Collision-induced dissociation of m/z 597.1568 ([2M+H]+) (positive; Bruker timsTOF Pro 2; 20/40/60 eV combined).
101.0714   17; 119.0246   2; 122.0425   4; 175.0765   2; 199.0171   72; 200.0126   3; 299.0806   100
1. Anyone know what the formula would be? C11H14N4O4S
2. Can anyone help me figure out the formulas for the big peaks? 299.0806 C11H15N4O4S+; 199.0171 C7H7N2O3S+; 101.0714 C4H9N2O+
3. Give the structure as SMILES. CS(=O)(=O)c1ccc(NC(=O)N2CCNC(=O)C2)cn1
4. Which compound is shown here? N-(6-methanesulfonylpyridin-3-yl)-3-oxopiperazine-1-carboxamide
